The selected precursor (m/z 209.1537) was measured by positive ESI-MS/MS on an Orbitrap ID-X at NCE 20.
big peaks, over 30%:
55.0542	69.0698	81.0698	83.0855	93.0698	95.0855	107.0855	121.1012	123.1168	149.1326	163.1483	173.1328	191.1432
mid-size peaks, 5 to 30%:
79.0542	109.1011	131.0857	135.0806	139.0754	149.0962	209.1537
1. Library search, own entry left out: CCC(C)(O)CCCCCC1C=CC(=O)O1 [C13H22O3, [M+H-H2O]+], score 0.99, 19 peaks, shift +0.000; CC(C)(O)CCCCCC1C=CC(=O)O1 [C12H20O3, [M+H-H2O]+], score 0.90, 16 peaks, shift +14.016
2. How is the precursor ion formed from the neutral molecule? [M+H-H2O]+
3. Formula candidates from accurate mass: C13H22O3 (+0.4 ppm)
4. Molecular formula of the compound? C13H22O3
5. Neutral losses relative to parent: H2O (water) to 191.1432, CH2O2 (formic acid (or H2O + CO)) to 163.1483
6. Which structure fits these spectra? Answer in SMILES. O1C(=O)C=CC1CCCCCC(C)C(C)O
7. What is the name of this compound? (2S)-2-[(6S)-7-hydroxy-6-methyloctyl]-2H-furan-5-one
8. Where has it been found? Streptomyces albidoflavus, Streptomyces koyangensis, among others
